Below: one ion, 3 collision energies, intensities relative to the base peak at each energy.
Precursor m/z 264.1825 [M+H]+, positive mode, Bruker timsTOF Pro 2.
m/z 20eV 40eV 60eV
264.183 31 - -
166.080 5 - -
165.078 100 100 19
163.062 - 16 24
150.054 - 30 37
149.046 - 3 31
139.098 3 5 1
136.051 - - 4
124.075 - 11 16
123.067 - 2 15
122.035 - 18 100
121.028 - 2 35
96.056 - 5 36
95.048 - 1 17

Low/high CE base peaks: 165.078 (C7H9N4O+) / 122.035 (C5H4N3O+).
Annotate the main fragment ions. 165.078 C7H9N4O+; 163.062 C7H7N4O+; 150.054 C6H6N4O+; 149.046 C6H5N4O+; 124.075 C7H10NO+; 123.067 C5H7N4+; 122.035 C5H4N3O+; 121.028 C5H3N3O+. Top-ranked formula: C13H21N5O. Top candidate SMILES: CC(NC(=O)Nc1cnc(N(C)C)nc1)C1CCC1.
